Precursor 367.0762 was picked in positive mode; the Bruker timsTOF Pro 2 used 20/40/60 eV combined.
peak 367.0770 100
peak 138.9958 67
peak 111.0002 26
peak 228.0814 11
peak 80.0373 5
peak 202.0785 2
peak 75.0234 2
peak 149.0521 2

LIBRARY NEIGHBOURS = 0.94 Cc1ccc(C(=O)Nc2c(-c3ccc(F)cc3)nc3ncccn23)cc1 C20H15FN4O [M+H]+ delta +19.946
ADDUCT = [M+H]+
NEUTRAL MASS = 366.0684
FORMULA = C19H12ClFN4O
RDBE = 15
NAME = 4-chloro-N-[2-(4-fluorophenyl)imidazo[1,2-a]pyrimidin-3-yl]benzamide
SMILES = O=C(Nc1c(-c2ccc(F)cc2)nc2ncccn12)c1ccc(Cl)cc1
